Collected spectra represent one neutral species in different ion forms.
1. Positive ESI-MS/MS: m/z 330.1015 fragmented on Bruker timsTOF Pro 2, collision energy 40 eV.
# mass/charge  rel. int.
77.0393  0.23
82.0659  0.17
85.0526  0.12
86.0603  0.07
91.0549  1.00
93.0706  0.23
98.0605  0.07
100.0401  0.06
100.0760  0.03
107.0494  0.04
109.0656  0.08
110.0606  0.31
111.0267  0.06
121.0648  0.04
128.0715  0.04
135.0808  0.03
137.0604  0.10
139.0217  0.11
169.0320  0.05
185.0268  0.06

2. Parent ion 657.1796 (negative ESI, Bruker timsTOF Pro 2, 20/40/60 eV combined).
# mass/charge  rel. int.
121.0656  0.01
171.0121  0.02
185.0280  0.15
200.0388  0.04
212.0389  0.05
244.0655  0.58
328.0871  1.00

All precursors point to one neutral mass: 329.0942 from 330.1015 as [M+H]+, 329.0934 from 657.1796 as [2M-H]-.
{"formula": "C14H19NO6S", "fragments": "from the [2M-H]- precursor, 328.0871 C14H18NO6S-, 244.0655 C10H14NO4S-, 212.0389 C9H10NO3S-, 200.0388 C8H10NO3S-, 185.0280 C8H9O3S-", "smiles": "COc1ccc(C)cc1S(=O)(=O)N1CCOC(CC(=O)O)C1"}
